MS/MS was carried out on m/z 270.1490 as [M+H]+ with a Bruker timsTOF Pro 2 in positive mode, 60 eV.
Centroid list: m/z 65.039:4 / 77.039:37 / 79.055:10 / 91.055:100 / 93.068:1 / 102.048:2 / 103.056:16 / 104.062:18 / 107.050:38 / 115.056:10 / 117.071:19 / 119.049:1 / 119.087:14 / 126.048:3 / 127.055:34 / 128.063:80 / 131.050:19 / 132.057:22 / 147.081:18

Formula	C17H19NO2
Smiles	OCc1cccc(NCCc2ccc3c(c2)CCO3)c1
